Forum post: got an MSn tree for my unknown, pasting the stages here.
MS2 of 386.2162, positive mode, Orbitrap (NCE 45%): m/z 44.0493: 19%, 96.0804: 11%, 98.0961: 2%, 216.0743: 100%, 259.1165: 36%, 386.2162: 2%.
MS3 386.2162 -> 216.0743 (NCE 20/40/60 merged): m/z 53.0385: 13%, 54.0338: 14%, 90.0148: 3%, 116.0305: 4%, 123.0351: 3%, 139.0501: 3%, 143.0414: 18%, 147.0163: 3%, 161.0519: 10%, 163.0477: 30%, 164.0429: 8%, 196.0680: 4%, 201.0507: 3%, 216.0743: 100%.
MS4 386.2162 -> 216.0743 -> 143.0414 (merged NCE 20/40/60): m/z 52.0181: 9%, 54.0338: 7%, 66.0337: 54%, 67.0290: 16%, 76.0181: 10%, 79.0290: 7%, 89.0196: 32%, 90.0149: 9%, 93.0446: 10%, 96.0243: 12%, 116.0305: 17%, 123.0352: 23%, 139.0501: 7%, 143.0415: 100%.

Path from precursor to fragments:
C18H27F3N5O+ -(C9H18N2O)-> C9H9F3N3+
What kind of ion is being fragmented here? [M+H]+
Which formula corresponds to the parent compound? C18H26F3N5O
Candidate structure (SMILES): O=C(CN1CCC(Nc2cc(C(F)(F)F)ncn2)CC1)N1CCCCCC1
